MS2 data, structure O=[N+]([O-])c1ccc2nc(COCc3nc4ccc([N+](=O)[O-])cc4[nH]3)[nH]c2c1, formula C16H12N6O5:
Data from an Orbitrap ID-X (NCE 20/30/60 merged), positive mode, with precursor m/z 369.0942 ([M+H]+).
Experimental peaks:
```
118.0525,24 "C7H6N2+";
130.0526,14 "C8H6N2+";
131.0604,3 "C8H7N2+";
132.0682,9 "C8H8N2+";
134.0476,3;
146.0475,66 "C8H6N2O+";
161.0585,4 "C8H7N3O+";
162.0425,3 "C8H6N2O2+";
176.0458,25 "C8H6N3O2+";
178.0376,14;
178.0614,32 "C8H8N3O2+";
192.0406,100 "C8H6N3O3+";
194.0563,13 "C8H8N3O3+";
369.0950,9 "C16H13N6O5+"
```
